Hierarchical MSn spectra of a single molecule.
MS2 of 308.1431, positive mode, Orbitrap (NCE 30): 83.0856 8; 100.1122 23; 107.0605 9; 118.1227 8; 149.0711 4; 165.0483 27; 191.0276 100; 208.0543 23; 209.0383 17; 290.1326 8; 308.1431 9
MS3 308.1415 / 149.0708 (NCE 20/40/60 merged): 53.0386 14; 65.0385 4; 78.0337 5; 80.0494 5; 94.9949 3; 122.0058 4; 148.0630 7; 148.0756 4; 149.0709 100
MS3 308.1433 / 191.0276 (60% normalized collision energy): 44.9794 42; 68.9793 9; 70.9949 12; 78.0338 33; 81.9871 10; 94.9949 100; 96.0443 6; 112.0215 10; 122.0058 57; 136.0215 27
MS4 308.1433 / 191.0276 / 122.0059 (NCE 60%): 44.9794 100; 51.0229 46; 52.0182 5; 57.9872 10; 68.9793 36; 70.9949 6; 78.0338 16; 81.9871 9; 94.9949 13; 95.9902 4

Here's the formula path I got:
C15H22N3O2S+, minus C7H13NOS gives C8H9N2O+
C15H22N3O2S+, minus C6H15NO gives C9H7N2OS+
The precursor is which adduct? [M+H]+. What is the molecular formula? C15H21N3O2S. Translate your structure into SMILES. c1(-c2csc(C)n2)c[nH]c(C(=O)NC(C)(C)C(C)(C)O)c1.
